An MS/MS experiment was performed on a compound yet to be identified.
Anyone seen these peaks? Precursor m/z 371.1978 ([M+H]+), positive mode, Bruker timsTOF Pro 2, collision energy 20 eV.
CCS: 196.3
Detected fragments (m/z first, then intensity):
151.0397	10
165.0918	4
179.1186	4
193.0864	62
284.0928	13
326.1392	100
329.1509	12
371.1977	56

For [M+H]+ the neutral molecule weighs 371.1978 - 1.0073 = 370.1905.
Neutral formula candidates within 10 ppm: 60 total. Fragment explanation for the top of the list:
C21H26N2O4 +3.4 ppm, 100%
C19H28F2N2OS +4.0 ppm, 98%
C16H27ClN6O2 +5.7 ppm, 100%
Fragment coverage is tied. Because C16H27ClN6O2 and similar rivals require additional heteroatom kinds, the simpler C21H26N2O4 is chosen (+3.4 ppm; RDBE 10).
Explained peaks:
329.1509 C18H21N2O4+, loss of propene (C3H6)
326.1392 C19H20NO4+, loss of dimethylamine or ethylamine (C2H7N)
284.0928 C16H14NO4+, loss of C5H13N
193.0864 C11H13O3+, loss of C10H14N2O
151.0397 C8H7O3+, loss of C13H20N2O
Bond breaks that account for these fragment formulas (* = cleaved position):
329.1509 *Oc1cc(OC)ccc1C(=O)Nc1cc(C(=O)NCC)ccc1C
326.1392 *C(=O)c1ccc(C)c(NC(=O)c2ccc(OC)cc2OCCC)c1
284.0928 *Oc1cc(OC)ccc1C(=O)Nc1cc(C(*)=O)ccc1C
193.0864 *C(=O)c1ccc(OC)cc1OCCC
Identification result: N-[5-(ethylcarbamoyl)-2-methylphenyl]-4-methoxy-2-propoxybenzamide (C21H26N2O4) with SMILES CCCOc1cc(OC)ccc1C(=O)Nc1cc(C(=O)NCC)ccc1C.
